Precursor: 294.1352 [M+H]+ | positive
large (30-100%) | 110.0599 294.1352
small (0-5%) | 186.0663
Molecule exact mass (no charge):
293.1277
Molecular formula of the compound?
C16H15N5O
Formula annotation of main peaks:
186.0663 C10H8N3O+
Give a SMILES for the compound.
Cc1cc(NC(=O)c2cncc(-c3cnn(C)c3)c2)ccn1
MS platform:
Orbitrap ID-X
Which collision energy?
20% (normalized)
